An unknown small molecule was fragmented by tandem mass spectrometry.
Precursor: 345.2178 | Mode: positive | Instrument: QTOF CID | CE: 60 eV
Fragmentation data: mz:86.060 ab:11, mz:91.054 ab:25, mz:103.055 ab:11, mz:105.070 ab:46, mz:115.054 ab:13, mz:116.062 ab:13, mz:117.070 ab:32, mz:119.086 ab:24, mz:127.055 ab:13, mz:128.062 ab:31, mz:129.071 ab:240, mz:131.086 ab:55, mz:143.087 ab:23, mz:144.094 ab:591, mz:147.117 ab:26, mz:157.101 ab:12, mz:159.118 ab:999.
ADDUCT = [M+H]+
FORMULA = C20H28N2O3
NAME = 4-[1-(4-tert-butylphenyl)cyclobutanecarbonyl]morpholine-2-carboxamide
SMILES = CC(C)(C)c1ccc(C2(C(=O)N3CCOC(C(N)=O)C3)CCC2)cc1
